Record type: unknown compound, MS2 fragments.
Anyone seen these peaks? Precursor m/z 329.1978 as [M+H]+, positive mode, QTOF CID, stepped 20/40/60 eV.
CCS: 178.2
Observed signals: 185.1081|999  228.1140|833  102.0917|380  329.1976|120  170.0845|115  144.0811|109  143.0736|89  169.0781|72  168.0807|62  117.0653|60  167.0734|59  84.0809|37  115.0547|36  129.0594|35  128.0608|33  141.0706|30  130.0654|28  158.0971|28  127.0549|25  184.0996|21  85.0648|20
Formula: C18H24N4O2
Groups: alcohol, urea, benzene ring, pyrrolidine, pyrazole
Smiles: Cc1cc(C)n(-c2ccccc2CNC(=O)N2CCCC2CO)n1
